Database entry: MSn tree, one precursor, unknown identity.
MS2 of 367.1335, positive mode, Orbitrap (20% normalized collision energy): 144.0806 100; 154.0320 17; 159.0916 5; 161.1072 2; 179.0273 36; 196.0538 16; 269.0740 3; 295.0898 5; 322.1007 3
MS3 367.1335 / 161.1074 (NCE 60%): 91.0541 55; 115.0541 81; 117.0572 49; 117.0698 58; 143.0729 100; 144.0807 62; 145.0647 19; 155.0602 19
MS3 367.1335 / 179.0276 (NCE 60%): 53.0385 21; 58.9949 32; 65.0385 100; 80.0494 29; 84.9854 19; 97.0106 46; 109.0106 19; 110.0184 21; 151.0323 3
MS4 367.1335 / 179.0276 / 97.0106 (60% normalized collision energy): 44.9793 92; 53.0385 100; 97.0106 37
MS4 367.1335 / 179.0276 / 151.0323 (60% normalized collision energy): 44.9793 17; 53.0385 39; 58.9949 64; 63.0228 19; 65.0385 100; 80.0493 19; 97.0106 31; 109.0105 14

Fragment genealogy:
C18H19N6OS+, minus C8H6N4OS gives C10H13N2+
{"adduct": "[M+H]+", "formula": "C18H18N6OS", "class": "Indoles", "smiles": "Cc1sc(-n2cnnn2)c(C(=O)NCCc2c[nH]c3ccccc23)c1C", "name": "N-[2-(1H-indol-3-yl)ethyl]-4,5-dimethyl-2-(1H-tetrazol-1-yl)thiophene-3-carboxamide"}
